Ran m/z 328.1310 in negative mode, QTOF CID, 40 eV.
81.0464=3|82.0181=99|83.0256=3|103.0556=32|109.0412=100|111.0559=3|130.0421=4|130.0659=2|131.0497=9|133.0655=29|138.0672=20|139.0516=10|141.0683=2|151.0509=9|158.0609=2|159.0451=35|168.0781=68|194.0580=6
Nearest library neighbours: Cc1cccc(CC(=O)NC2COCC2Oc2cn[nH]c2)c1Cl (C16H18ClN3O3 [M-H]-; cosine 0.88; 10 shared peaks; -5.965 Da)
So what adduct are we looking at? [M-H]-
Possible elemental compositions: C9H21ClFN7O3 (+1.3 ppm), C17H19N3O4 (+2.2 ppm), C12H19F4N3O3 (+6.1 ppm); 46 CHNOPSFCl formulas within 10 ppm
State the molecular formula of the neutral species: C17H19N3O4
Degree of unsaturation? 10
Can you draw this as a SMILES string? O=C(Cc1ccc2c(c1)COC2)NC1COCC1Oc1cn[nH]c1
